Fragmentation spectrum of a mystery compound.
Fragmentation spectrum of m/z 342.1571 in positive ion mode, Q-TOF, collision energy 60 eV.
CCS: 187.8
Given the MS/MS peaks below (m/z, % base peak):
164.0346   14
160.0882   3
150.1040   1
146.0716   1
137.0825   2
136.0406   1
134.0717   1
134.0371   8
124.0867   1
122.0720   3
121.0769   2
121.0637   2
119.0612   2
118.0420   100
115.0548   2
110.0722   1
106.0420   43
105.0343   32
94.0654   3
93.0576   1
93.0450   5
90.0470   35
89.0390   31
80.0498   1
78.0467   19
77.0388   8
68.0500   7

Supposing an [M+H]+ ion, M works out to 342.1571 - 1.0073 = 341.1498 Da.
Accurate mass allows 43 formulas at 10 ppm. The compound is C17H19N5O3 (+3.0 ppm, 11 rings plus double bonds).
Fragment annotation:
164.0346 C8H6NO3+, loss of C9H14N4
122.0720 C6H8N3+, loss of C11H12N2O3
106.0420 C5H4N3+, loss of C12H16N2O3
105.0343 C7H5O+, loss of C10H15N5O2; benzoyl
93.0450 C5H5N2+, loss of C12H15N3O3
90.0470 C7H6+, loss of C10H14N5O3
89.0390 C7H5+, loss of C10H15N5O3
77.0388 C6H5+, loss of C11H15N5O3; phenyl
Assigned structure Cc1cc([N+](=O)[O-])ccc1C(=O)NCc1nnc(C2CC2)n1C1CC1; molecular formula C17H19N5O3.
